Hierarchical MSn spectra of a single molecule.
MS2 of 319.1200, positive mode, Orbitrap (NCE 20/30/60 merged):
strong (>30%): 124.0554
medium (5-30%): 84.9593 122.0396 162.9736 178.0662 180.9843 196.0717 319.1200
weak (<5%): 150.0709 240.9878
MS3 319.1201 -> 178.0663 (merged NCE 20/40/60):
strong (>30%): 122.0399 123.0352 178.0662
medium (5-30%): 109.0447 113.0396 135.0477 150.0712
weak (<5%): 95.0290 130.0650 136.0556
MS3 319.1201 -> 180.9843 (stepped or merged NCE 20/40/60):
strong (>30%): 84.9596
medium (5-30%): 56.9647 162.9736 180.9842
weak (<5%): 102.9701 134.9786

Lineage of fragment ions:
C15H16FN4O3+ -(C5H7N3O2)-> C10H9FNO+
adduct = [M+H]+
formula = C15H15FN4O3
smiles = Cc1noc(CNC(=O)C2CC(=O)N(c3ccc(F)cc3)C2)n1
